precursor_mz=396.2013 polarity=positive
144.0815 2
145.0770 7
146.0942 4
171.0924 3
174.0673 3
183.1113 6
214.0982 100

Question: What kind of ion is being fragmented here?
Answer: [M+H]+
Question: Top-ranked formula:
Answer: C19H24F3N5O
Question: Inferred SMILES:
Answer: Cc1ccc(-n2nc(NC(=O)N3CCN(CC(F)(F)F)C(C)C3)cc2C)cc1
Question: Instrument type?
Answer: Bruker timsTOF Pro 2
Question: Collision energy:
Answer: 40 eV
Question: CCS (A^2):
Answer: 200.7
